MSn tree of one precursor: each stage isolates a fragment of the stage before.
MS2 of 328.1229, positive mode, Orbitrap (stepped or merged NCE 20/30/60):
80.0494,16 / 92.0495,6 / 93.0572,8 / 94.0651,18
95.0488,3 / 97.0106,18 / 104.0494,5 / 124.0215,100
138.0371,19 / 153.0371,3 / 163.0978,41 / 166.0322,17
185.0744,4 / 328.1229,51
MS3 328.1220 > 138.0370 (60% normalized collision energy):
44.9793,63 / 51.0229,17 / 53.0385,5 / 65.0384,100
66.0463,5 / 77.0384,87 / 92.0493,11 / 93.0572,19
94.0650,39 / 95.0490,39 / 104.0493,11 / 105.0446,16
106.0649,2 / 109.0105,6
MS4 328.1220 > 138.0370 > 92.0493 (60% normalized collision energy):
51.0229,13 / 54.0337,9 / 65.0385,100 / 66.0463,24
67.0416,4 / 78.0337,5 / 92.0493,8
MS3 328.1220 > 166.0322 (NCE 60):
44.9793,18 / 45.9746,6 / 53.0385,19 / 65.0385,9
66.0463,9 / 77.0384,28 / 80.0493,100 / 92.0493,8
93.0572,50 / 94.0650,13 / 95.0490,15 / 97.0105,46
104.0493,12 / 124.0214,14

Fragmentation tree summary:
C16H18N5OS+ -(C9H10N4O)-> C7H8NS+ -(CH2S)-> C6H6N+
C16H18N5OS+ -(C8H10N4)-> C8H8NOS+
{"adduct": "[M+H]+", "formula": "C16H17N5OS", "smiles": "CC(C)c1nnc2ccc(SCC(=O)Nc3ccccc3)nn12"}
